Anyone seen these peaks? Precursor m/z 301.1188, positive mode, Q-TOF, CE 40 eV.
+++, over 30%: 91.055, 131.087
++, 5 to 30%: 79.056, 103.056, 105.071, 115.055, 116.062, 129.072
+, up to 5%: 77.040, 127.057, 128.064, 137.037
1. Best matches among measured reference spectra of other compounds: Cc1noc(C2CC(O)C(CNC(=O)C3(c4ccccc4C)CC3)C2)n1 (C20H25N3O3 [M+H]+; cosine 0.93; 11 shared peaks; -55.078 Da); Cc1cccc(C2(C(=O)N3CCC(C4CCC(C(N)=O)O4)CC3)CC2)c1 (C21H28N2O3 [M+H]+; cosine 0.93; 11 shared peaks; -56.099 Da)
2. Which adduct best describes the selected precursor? [M+H]+
3. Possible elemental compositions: C16H16N2O4 (+1.7 ppm), C17H12N6 (-2.7 ppm), C15H21ClO4 (-4.4 ppm), C10H18F2N2O6 (-5.9 ppm), C16H16F4O (-7.3 ppm); 43 CHNOPSFCl formulas within 10 ppm
4. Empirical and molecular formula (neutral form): C16H16N2O4
5. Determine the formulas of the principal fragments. 131.087 C10H11+, 116.062 C9H8+, 105.071 C8H9+, 103.056 C8H7+, 91.055 C7H7+
6. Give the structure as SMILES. COC(=O)c1cc(C(=O)NC2CCC2c2ccccc2)on1
